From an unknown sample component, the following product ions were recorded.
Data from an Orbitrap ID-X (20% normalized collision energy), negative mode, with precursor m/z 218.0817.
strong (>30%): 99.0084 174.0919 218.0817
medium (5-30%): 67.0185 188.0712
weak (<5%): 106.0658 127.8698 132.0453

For [M-H]- the neutral molecule weighs 218.0817 + 1.0073 = 219.0890.
5 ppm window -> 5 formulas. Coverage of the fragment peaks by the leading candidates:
C7H14ClN5O +1.3 ppm, 5%
C10H15F2NS -1.6 ppm, 45%
C12H13NO3 -2.6 ppm, 98%
m/z 174.0919 fits C12H13NO3 (as C11H12NO-) and rules out C10H15F2NS.
Going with C12H13NO3 here - most fragments fit it, -2.6 ppm off, RDBE 7.
Identify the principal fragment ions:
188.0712 C11H10NO2-, loss of formaldehyde (CH2O)
174.0919 C11H12NO-, loss of carbon dioxide (CO2)
106.0658 C7H8N-, loss of C5H4O3
99.0084 C4H3O3-, loss of C8H9N
67.0185 C4H3O-, loss of C8H9NO2
Assigned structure Cc1ccccc1N1CC(C(=O)O)CC1=O; molecular formula C12H13NO3.
Chiral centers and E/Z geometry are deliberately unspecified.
